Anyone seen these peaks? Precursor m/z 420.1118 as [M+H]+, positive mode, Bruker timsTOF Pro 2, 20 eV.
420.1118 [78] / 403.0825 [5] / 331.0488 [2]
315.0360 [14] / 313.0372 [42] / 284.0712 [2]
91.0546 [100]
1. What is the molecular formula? C23H18ClN3O3
2. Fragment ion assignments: 403.0825 C23H16ClN2O3+; 313.0372 C16H10ClN2O3+; 91.0546 C7H7+
3. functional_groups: amide; benzene ring; aryl chloride
4. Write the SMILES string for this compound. O=C(NCc1ccccc1)c1cccc(OCc2nnc(-c3ccc(Cl)cc3)o2)c1
